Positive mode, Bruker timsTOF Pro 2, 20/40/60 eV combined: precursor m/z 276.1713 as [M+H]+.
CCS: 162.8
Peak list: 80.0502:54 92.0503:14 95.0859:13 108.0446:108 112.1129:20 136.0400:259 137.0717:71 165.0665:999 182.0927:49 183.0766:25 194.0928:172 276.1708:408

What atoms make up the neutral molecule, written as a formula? C15H21N3O2
Identify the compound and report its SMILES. C=CC1CCN(C(=O)c2c(C)c(C)nn(C)c2=O)CC1
